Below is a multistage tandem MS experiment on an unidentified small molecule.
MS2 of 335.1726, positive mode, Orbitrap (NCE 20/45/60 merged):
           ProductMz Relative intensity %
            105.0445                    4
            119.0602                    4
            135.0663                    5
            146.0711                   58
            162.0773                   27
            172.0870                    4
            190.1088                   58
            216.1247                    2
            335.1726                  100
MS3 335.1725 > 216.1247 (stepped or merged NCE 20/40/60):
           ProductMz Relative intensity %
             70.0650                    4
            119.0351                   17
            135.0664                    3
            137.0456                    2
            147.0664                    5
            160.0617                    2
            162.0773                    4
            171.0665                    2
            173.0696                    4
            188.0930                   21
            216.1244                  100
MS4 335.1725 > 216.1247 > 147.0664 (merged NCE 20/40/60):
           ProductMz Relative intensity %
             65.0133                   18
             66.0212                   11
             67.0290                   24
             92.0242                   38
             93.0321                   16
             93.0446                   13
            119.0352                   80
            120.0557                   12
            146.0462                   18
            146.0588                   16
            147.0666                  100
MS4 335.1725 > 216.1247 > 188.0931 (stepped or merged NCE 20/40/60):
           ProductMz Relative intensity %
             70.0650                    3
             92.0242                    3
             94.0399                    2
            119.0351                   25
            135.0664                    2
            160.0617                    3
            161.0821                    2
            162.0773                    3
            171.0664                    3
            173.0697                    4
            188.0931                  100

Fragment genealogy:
C17H19N8+ -(C6H5N3)-> C11H14N5+ -(C4H7N)-> C7H7N4+
C17H19N8+ -(C6H5N3)-> C11H14N5+ -(C2H4)-> C9H10N5+
Adduct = [M+H]+
Formula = C17H18N8
Smiles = CCn1cnc2c(N3CCN(c4ncccc4C#N)CC3)ncnc21
